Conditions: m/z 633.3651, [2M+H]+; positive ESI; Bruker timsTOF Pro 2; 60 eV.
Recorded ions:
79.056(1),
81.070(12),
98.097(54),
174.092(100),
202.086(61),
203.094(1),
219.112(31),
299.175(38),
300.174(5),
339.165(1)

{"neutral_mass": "316.1787", "precursor_ion": "C36H49N4O6+", "fragments": "299.175 C18H23N2O2+, 219.112 C12H15N2O2+, 202.086 C12H12NO2+, 174.092 C11H12NO+, 98.097 C6H12N+", "formula": "C18H24N2O3", "rdbe": "8", "groups": "amide; lactam; alcohol; benzene ring", "smiles": "O=C(Cc1ccc(N2CCCC2=O)cc1)NC1CCC(O)CC1"}
